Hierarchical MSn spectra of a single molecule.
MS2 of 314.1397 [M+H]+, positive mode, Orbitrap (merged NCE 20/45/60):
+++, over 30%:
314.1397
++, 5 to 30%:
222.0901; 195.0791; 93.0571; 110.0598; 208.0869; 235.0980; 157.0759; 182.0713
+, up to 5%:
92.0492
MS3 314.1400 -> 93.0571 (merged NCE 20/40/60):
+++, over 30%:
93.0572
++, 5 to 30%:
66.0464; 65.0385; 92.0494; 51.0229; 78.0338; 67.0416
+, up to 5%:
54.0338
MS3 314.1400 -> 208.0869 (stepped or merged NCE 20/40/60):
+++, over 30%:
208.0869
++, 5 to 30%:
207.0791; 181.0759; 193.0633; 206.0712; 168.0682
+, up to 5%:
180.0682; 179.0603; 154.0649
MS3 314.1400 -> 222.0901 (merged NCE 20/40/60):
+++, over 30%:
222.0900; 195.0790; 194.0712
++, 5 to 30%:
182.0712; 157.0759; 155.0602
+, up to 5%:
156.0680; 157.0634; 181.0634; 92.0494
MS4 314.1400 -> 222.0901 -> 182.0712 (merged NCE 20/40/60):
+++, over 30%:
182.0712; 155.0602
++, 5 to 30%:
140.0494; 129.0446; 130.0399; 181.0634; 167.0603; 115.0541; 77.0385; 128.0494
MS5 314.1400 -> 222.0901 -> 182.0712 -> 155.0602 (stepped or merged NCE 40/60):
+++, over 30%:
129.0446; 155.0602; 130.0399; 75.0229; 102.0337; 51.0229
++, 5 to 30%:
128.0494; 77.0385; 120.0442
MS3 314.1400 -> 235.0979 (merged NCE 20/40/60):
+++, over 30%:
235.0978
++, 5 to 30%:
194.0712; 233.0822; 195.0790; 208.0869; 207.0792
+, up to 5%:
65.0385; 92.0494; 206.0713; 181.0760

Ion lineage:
C19H16N5+ -(C13H9N4)-> C6H7N+
C19H16N5+ -(C6H6N2)-> C13H10N3+
C19H16N5+ -(C6H6N)-> C13H10N4+ -(C2H2N)-> C11H8N3+ -(CHN)-> C10H7N2+
C19H16N5+ -(C5H5N)-> C14H11N4+
Predicted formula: C19H15N5. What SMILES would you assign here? Cc1cc(NCc2ccccn2)n2c(nc3ccccc32)c1C#N.
